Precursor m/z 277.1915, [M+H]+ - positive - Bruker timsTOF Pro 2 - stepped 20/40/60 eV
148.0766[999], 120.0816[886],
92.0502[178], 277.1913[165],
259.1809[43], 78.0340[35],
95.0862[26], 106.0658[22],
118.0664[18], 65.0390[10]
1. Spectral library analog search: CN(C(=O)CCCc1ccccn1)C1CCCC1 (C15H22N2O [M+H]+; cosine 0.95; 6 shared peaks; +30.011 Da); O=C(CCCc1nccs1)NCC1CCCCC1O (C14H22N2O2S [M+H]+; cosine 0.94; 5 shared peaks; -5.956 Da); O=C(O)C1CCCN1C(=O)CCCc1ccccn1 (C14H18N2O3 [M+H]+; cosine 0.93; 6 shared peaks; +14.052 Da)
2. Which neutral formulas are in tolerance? C9H24N8S (-0.9 ppm), C16H24N2O2 (+1.6 ppm), C13H25FN2O3 (-2.5 ppm), C15H29ClO2 (-5.0 ppm); 7 CHNOPSFCl formulas within 10 ppm
3. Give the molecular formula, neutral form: C16H24N2O2
4. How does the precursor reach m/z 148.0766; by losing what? C7H15NO
5. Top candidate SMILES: O=C(CCCc1ccccn1)NCC1CCCCC1O
6. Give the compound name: N-{[(1S,2R)-2-hydroxycyclohexyl]methyl}-4-(pyridin-2-yl)butanamide
